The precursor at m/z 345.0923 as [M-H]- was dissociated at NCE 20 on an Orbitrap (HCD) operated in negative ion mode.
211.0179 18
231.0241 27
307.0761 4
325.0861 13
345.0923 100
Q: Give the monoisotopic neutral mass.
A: 346.0999
Q: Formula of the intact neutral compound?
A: C14H19FN2O5S
Q: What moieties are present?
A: carboxylic acid, amide, sulfonamide, benzene ring, aryl fluoride
Q: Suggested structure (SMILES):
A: CC(=O)Nc1cc(S(=O)(=O)NC(C)(C)CCC(=O)O)ccc1F
